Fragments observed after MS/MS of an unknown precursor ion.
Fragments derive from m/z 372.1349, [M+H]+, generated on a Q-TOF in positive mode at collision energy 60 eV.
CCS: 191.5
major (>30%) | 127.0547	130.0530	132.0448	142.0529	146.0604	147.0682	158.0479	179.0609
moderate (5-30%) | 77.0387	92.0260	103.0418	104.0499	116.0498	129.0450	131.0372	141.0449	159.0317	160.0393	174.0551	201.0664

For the [M+H]+ case the neutral comes to 372.1349 - 1.0073 = 371.1276 Da.
Of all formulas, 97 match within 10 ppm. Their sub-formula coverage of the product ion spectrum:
C15H17N9OS -0.1 ppm, 100%
C19H18FN3O4 -1.4 ppm, 100%
C22H17N3O3 +1.7 ppm, 100%
Parsimony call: C22H17N3O3 (+1.7 ppm, RDBE 16) beats C15H17N9OS, which covers the fragments equally but needs more heteroatom kinds.
Key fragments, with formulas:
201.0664 C11H9N2O2+, loss of C11H9NO
158.0479 C9H6N2O+, loss of C13H12NO2
142.0529 C9H6N2+, loss of C13H12NO3
141.0449 C9H5N2+, loss of C13H13NO3
127.0547 C10H7+, loss of C12H11N3O3
92.0260 C4H2N3+, loss of C18H16O3
77.0387 C6H5+, loss of C16H13N3O3; phenyl
Parts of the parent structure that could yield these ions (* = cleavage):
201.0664 *c1nn(-c2ccc(OC)cc2)ccc1=O
127.0547 *c1cccc2ccccc12
77.0387 *c1ccc(*)cc1
Pretty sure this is COc1ccc(-n2ccc(=O)c(C(=O)Nc3cccc4ccccc34)n2)cc1 - formula checks out as C22H17N3O3.
